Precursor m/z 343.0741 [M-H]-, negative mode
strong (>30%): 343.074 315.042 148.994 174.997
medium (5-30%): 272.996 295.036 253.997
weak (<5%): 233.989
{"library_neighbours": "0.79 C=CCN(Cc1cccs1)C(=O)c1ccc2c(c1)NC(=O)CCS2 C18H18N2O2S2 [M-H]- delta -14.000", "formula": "C15H15F3N2O2S", "precursor_ion": "C15H14F3N2O2S-", "fragments": "315.042 C13H10F3N2O2S-, 295.036 C13H9F2N2O2S-, 272.996 C10H4F3N2O2S-, 253.997 C10H4F2N2O2S-, 148.994 C7H3NOS-", "smiles": "C=CCN(CC(F)(F)F)C(=O)c1ccc2c(c1)NC(=O)CCS2", "instrument": "Bruker timsTOF Pro 2", "collision_energy": "20/40/60 eV combined", "ccs": "178.0"}
